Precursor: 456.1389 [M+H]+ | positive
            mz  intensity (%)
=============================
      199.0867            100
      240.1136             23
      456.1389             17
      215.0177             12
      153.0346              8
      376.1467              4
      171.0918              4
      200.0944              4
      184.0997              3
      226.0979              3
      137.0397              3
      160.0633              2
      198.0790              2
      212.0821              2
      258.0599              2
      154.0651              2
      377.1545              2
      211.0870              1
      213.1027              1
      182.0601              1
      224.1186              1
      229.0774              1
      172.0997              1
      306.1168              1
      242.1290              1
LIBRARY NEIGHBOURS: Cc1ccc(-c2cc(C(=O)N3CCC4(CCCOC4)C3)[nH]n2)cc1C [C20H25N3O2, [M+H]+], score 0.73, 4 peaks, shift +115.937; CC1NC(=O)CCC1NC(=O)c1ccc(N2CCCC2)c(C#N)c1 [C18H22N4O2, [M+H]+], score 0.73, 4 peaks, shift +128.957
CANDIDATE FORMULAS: C23H22FN3O4S (+0.3 ppm), C15H23F6N3O4S (+0.6 ppm), C22H21N3O8 (-2.7 ppm), C17H25Cl2F6N3 (-3.0 ppm); 139 CHNOPSFCl formulas within 5 ppm
FORMULA: C23H22FN3O4S
CLASS: Organoheterocyclic compounds / Benzoxazepines
SMILES: c12cc(-c3ccc(N)nc3)ccc1OCCN(C(=O)c1ccc(S(C)(=O)=O)c(F)c1C)C2
INSTRUMENT: Orbitrap ID-X
COLLISION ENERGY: NCE 20/60 merged
